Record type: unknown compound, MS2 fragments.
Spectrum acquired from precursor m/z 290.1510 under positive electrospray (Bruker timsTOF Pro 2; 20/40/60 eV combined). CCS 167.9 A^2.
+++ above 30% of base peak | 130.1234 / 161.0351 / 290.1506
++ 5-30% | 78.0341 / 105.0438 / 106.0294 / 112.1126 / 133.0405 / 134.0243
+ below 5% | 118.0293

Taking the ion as [M+H]+, the neutral mass is 290.1510 - 1.0073 = 289.1437 Da.
Against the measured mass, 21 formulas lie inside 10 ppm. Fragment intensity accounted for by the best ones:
C15H19N3O3 +3.7 ppm, 96%
C12H23ClF3NO +5.9 ppm, 70%
C11H23F3NO2P +6.5 ppm, 74%
C15H19N3O3 is favoured by the fragmentation data (+3.7 ppm; RDBE 8).
Consistent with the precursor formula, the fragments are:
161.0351 C8H5N2O2+, loss of C7H15NO
133.0405 C7H5N2O+, loss of C8H15NO2
130.1234 C7H16NO+, loss of C8H4N2O2
112.1126 C7H14N+, loss of C8H6N2O3
105.0438 C6H5N2+, loss of C9H15NO3
78.0341 C5H4N+, loss of C10H16N2O3
So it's CC1CN(C(=O)c2cc(-c3ccoc3)n[nH]2)CC1(C)CO, which fits C15H19N3O3.
